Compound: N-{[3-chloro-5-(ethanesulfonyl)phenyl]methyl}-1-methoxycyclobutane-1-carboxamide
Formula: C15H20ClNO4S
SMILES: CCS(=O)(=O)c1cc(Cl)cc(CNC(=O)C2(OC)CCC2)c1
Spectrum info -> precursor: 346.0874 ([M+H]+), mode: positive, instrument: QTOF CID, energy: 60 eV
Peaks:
(188.9782,37) C7H6ClO2S+
(142.9724,16) C6H4ClS+
(141.0111,42)
(125.0153,75) C7H6Cl+
(124.0082,89)
(98.9999,17)
(89.0394,100) C7H5+
(85.0656,16) C5H9O+
Ion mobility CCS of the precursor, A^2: 184.1
